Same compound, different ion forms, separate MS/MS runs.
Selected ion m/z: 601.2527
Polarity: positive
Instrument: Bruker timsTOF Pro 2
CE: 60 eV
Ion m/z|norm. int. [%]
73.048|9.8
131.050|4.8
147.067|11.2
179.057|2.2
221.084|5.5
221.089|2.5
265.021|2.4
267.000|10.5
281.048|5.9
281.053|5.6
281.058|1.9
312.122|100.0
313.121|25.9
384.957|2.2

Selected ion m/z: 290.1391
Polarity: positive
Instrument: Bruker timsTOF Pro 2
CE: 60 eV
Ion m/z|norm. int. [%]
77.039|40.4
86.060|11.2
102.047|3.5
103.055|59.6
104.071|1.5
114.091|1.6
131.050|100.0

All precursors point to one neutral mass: 289.1317 from 601.2527 as [2M+Na]+, 289.1318 from 290.1391 as [M+H]+.
{"formula": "C16H19NO4", "fragments": "from the [M+H]+ precursor, 131.050 C9H7O+; 103.055 C8H7+; 102.047 C8H6+; 86.060 C4H8NO+; 77.039 C6H5+", "smiles": "O=C(Cc1coc2ccccc12)N1CCOCC1CCO"}
